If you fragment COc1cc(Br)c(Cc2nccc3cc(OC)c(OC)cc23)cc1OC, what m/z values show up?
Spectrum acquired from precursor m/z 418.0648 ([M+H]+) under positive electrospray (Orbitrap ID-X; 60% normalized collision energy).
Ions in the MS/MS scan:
171.0681 (88, C11H9NO+), 172.0760 (7, C11H10NO+), 187.0631 (14, C11H9NO2+), 202.0866 (80, C12H12NO2+), 250.0865 (8), 263.0942 (14), 264.1023 (17), 278.0816 (14), 279.0894 (7), 280.0974 (20), 292.0974 (20, C18H14NO3+), 293.1051 (16, C18H15NO3+), 294.1129 (39, C18H16NO3+), 307.1210 (21, C19H17NO3+), 308.0924 (26), 322.1081 (100, C19H16NO4+), 323.1154 (9, C19H17NO4+), 324.1237 (20, C19H18NO4+), 338.1390 (13, C20H20NO4+), 402.0341 (18, C19H17BrNO4+)
